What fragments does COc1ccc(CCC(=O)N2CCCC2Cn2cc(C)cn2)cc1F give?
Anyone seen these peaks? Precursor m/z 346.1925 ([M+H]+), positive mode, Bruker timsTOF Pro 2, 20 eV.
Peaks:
264.140 100%, 346.193 44%, 166.134 8%, 84.081 2%
